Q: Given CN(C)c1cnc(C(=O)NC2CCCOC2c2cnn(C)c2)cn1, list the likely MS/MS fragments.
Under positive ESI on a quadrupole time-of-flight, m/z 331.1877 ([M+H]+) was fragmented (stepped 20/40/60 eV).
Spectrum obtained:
- s above 30% of base peak: 95.061, 150.067, 165.103
- m 5-30%: 80.037, 109.077, 122.072, 137.072, 167.093
Ion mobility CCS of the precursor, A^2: 184.2
